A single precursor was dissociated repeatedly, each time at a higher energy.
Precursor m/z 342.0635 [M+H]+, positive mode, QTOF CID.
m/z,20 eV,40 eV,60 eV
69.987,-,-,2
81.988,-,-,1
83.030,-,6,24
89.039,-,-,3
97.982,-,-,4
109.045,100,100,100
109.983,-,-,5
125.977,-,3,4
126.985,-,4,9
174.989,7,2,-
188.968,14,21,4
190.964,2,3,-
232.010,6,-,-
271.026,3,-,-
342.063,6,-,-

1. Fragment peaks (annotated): 188.968 C6H5O3S2+; 109.045 C7H6F+
2. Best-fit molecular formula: C15H16FNO3S2
3. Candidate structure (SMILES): CCN(Cc1cccc(F)c1)C(=O)c1sccc1S(C)(=O)=O
4. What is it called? N-ethyl-N-[(3-fluorophenyl)methyl]-3-methanesulfonylthiophene-2-carboxamide
